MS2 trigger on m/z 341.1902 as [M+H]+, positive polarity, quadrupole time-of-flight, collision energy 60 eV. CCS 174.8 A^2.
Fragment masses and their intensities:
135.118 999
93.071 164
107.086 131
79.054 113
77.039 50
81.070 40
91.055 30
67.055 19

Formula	C17H28N2O3S
Smiles	CS(=O)(=O)N1CCCN(C(=O)C23CC4CC(CC(C4)C2)C3)CC1
Name	1-(adamantane-1-carbonyl)-4-methanesulfonyl-1,4-diazepane
